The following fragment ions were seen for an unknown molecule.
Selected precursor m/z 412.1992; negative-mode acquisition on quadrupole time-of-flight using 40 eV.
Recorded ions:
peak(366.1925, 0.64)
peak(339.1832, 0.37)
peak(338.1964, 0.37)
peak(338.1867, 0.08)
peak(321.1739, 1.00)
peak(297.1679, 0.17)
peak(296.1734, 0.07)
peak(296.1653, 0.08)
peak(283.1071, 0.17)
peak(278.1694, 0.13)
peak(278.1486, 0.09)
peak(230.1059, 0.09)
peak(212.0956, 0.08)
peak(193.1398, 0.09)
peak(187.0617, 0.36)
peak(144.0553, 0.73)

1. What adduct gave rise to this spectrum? [M+HCOO]-
2. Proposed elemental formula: C20H25N5O2
3. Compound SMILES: O=C1NCCN(C(=O)c2ccc(-n3cnnc3)cc2)C1CC1CCCCC1
4. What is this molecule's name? 3-(cyclohexylmethyl)-4-[4-(4H-1,2,4-triazol-4-yl)benzoyl]piperazin-2-one
